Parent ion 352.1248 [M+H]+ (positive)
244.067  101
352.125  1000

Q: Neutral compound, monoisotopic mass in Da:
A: 351.1172
Q: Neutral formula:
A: C17H22ClN3OS
Q: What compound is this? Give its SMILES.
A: CCN(CC)c1nc(SC)nc(Cl)c1Cc1ccc(OC)cc1
Q: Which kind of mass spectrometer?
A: Orbitrap ID-X
Q: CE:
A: NCE 20
